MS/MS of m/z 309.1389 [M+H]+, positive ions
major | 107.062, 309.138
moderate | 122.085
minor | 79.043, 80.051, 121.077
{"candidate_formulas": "C22H16N2 (+0.9 ppm), C13H25ClN2O2S (-2.9 ppm), C14H20N4O2S (+3.0 ppm); 34 CHNOPSFCl formulas within 10 ppm", "formula": "C14H20N4O2S", "precursor_ion": "C14H21N4O2S+", "smiles": "CCN(c1cccnc1)S(=O)(=O)c1c(C)nn(CC)c1C", "name": "N,1-diethyl-3,5-dimethyl-N-(pyridin-3-yl)-1H-pyrazole-4-sulfonamide", "instrument": "Bruker timsTOF Pro 2", "collision_energy": "stepped 20/40/60 eV", "ccs": "171.9"}
